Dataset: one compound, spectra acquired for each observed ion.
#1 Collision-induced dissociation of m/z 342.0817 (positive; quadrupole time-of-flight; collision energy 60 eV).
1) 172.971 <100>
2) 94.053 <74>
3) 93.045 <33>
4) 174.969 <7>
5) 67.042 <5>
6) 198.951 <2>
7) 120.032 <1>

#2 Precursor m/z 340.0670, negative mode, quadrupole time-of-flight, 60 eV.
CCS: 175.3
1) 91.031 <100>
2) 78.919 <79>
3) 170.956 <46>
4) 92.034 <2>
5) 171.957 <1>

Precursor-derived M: 341.0744 from 342.0817 as [M+H]+; 341.0743 from 340.0670 as [M-H]-.
Chemical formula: C14H20BrN3O2
Fragmentation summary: from the [M-H]- precursor, 170.956 C5H4BrN2-, 91.031 C5H3N2-, 78.919 Br-
Give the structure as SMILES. CC1(C)CC(NC(=O)Nc2ccncc2Br)C(C)(C)O1
